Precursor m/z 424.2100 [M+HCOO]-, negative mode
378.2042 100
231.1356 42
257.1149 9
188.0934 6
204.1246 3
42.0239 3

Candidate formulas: C20H25N7O (-0.7 ppm), C15H25F4N7 (+2.7 ppm), C19H38ClNS2 (-4.3 ppm); 20 CHNOPSFCl formulas within 5 ppm. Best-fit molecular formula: C20H25N7O. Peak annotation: 378.2042 C20H24N7O-; 257.1149 C12H13N6O-; 231.1356 C11H15N6-; 188.0934 C9H10N5-. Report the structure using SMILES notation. CCc1ccc(NC(=O)N2CCN(c3cnn4c(CC)nnc4c3)CC2)cc1. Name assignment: 4-{3-ETHYL-[1,2,4]TRIAZOLO[4,3-B]PYRIDAZIN-7-YL}-N-(4-ETHYLPHENYL)PIPERAZINE-1-CARBOXAMIDE. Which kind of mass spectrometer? Orbitrap ID-X. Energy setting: NCE 15%.
